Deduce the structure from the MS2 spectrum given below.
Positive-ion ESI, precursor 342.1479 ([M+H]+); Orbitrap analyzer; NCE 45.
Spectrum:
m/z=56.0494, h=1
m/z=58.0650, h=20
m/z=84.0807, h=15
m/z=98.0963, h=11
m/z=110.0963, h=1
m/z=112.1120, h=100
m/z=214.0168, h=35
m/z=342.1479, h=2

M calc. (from [M+H]+): 342.1479 - 1.0073 = 341.1406 Da
Formula: C15H23N3O4S, -0.9 ppm, RDBE 6 (one of 27 candidates at 5 ppm).
Working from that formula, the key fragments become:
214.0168 C8H8NO4S+, loss of C7H16N2
112.1120 C7H14N+, loss of C8H10N2O4S
98.0963 C6H12N+, loss of C9H12N2O4S
84.0807 C5H10N+, loss of C10H14N2O4S
58.0650 C3H8N+, loss of C12H16N2O4S
Our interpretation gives Levosulpiride (C15H23N3O4S): CCN1CCCC1CNC(=O)c1cc(S(N)(=O)=O)ccc1OC
Is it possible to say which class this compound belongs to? Benzene and substituted derivatives / Benzenesulfonamides
